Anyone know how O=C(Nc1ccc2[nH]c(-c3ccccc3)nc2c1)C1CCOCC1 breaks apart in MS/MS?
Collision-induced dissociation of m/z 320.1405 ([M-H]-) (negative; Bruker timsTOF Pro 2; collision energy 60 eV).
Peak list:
S, over 30%	207.0807
M, 5 to 30%	180.0686,234.0683 [C14H8N3O-]
W, up to 5%	192.0696 [C13H8N2-],193.0767 [C13H9N2-],218.0724 [C14H8N3-]
CCS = 183.3
